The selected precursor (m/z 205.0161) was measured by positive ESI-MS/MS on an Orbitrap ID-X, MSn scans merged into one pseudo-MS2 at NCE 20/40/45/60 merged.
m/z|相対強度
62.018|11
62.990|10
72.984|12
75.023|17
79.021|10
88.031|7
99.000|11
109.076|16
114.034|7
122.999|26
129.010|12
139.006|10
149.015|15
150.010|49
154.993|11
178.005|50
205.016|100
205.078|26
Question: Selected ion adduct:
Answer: [M+H-H2O]+
Question: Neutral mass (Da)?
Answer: 222.0196
Question: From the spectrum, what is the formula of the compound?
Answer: C10H7ClN2O2
Question: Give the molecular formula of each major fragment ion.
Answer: 75.023 C6H3+
Question: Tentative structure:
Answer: O=C(O)c1cn[nH]c1-c1ccc(Cl)cc1
